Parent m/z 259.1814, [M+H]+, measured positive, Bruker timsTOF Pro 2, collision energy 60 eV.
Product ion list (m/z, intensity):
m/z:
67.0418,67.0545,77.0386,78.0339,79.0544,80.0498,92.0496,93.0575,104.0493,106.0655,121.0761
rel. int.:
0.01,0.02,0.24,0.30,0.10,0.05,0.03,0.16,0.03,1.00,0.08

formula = C16H22N2O
smiles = C=CCC1(C(=O)NCCc2cccnc2)CCCC1
